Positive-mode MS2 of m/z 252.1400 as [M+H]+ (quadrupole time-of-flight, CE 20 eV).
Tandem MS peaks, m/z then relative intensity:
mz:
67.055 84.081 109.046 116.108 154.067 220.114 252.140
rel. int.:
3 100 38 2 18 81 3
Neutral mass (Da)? 251.1322
Candidate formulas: C14H18FNO2 (+2.3 ppm), C9H19ClFN5 (+5.7 ppm), C17H17NO (+6.8 ppm), C9H21N3O3S (+9.4 ppm); 8 CHNOPSFCl formulas within 10 ppm
Chemical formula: C14H18FNO2
Double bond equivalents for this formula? 6
Name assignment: 2-(3-fluorophenyl)-N-[(1R,2S)-2-(methoxymethyl)cyclobutyl]acetamide
Translate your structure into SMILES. COCC1CCC1NC(=O)Cc1cccc(F)c1
